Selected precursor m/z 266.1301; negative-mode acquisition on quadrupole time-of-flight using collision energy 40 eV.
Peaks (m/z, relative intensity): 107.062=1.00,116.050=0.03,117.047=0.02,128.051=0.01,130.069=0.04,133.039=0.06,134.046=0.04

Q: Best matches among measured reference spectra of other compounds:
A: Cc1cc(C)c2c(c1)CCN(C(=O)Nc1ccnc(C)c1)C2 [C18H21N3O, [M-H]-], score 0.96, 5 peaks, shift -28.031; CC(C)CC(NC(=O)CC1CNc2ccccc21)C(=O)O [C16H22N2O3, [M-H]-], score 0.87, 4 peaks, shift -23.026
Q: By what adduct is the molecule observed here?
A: [M-H]-
Q: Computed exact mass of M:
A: 267.1372
Q: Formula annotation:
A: C16H17N3O
Q: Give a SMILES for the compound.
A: Cc1ccncc1NC(=O)N1CCc2ccccc2C1
